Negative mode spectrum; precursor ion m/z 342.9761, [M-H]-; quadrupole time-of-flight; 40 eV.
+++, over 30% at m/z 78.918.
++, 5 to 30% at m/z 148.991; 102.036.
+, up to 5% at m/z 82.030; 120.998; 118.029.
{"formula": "C12H13BrN2O3S", "smiles": "Cc1conc1CS(=O)(=O)NCc1ccccc1Br", "name": "N-[(2-bromophenyl)methyl]-1-(4-methyl-1,2-oxazol-3-yl)methanesulfonamide"}
